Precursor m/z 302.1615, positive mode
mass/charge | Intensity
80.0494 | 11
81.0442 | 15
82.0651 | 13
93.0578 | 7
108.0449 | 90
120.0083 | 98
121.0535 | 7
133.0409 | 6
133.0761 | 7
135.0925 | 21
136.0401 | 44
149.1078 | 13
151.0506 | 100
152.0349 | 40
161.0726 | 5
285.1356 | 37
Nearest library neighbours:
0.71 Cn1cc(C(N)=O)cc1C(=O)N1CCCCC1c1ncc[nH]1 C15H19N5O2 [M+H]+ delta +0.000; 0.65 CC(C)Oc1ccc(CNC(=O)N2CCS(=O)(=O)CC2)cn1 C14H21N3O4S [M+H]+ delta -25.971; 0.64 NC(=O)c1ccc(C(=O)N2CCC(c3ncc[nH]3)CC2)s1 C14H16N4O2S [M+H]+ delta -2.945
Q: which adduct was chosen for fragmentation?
[M+H]+
Which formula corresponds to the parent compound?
C15H19N5O2
Elemental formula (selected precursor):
C15H20N5O2+
Identify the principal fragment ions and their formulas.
151.0506 C7H7N2O2+; 120.0083 C6H2NO2+; 108.0449 C6H6NO+
Structural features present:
amide; piperidine; pyrazole
Which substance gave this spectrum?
1-methyl-5-[2-(1H-pyrazol-3-yl)piperidine-1-carbonyl]-1H-pyrrole-3-carboxamide
Predicted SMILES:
C1CCC(c2cc[nH]n2)N(C(=O)c2cc(C(N)=O)cn2C)C1
MS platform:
Bruker timsTOF Pro 2
Collision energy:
40 eV
CCS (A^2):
166.3
